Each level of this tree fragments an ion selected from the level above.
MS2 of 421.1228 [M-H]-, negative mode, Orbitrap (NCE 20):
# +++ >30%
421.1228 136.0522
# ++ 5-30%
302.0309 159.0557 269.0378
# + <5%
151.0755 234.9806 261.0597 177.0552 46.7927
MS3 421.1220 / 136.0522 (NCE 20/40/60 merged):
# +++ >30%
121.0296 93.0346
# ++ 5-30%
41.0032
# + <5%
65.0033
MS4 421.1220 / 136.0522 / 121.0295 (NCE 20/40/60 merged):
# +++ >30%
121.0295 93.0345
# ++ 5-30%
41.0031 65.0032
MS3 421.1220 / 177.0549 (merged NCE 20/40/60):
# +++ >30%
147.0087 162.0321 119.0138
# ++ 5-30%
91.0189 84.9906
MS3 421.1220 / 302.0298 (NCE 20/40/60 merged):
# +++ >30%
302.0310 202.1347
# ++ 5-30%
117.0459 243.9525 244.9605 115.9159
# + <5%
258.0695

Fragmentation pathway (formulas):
C23H21N2O4S-, minus C15H13N2O2S gives C8H8O2-, minus CH3 gives C7H5O2-
C23H21N2O4S-, minus C13H12N2OS gives C10H9O3-
formula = C23H22N2O4S
smiles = c1c(NC(=O)Cc2ccc(OC)c(OC)c2)ccc2c1N(C(=O)c1cccs1)CC2
